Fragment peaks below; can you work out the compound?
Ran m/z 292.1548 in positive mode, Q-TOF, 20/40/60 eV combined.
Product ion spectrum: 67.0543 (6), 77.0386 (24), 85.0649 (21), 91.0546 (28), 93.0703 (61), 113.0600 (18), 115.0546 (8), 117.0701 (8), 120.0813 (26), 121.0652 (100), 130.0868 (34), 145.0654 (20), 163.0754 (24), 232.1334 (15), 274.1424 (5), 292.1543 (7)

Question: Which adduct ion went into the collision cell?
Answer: [M+H]+
Question: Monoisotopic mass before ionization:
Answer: 291.1471
Question: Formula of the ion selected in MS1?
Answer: C16H22NO4+
Question: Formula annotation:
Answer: C16H21NO4
Question: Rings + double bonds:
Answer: 7
Question: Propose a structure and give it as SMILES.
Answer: Cc1ccccc1C(CC(=O)O)NC(=O)C1CCOCC1
